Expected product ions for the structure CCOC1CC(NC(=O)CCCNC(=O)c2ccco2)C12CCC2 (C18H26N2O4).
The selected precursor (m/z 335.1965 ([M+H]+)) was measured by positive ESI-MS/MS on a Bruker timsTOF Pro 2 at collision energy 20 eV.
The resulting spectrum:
93.0701 (6) <C7H9+>
95.0130 (51) <C5H3O2+>
110.0966 (15) <C7H12N+>
111.0807 (4) <C7H11O+>
139.1119 (7) <C9H15O+>
156.1387 (13) <C9H18NO+>
179.0815 (2) <C9H11N2O2+>
180.0660 (100) <C9H10NO3+>
223.1810 (3) <C13H23N2O+>
224.1648 (15) <C13H22NO2+>
289.1546 (11) <C16H21N2O3+>
335.1968 (60) <C18H27N2O4+>
